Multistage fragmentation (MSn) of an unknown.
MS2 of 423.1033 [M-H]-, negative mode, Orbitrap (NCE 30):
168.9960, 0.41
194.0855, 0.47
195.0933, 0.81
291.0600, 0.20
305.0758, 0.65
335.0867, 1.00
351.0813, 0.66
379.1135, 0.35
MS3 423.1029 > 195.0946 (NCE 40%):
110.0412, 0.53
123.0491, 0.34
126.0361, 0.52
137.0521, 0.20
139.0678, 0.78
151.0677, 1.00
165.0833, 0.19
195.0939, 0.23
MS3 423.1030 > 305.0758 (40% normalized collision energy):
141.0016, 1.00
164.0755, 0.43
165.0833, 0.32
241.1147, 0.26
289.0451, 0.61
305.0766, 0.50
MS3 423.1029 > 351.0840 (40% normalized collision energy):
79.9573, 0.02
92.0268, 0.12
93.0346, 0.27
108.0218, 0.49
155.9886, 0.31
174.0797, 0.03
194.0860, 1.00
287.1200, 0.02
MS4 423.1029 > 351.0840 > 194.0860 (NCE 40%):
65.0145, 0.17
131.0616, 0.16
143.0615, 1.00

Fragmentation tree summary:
C19H20FN2O6S- -(C9H8O5S)-> C10H12FN2O-
C19H20FN2O6S- -(C3H4O2)-> C16H16FN2O4S-
Molecular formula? C19H21FN2O6S
Which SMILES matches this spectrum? CCOc1ccc(S(=O)(=O)Nc2cc(F)cc(N3CCOCC3)c2)cc1C(=O)O
